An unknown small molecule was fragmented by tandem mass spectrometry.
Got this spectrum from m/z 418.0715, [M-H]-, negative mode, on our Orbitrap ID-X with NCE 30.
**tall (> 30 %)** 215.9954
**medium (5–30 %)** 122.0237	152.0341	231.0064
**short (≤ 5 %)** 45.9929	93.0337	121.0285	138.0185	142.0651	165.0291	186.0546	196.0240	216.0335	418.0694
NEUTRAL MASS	419.0787
FORMULA	C18H17N3O7S
RDBE	12
SMILES	COc1ccc(S(=O)(=O)NC(Cc2c[nH]c3ccccc23)C(=O)O)cc1[N+](=O)[O-]
